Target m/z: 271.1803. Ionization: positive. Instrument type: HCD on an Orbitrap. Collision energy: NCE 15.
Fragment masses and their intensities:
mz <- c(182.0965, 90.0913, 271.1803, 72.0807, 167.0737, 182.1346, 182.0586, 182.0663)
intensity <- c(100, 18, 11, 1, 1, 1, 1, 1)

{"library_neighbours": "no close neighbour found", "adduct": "[M+H]+", "formula": "C17H22N2O", "precursor_ion": "C17H23N2O+", "smiles": "CN(C)CCOC(C)(c1ccccc1)c1ccccn1", "name": "UNII-WC177DTO9Q"}
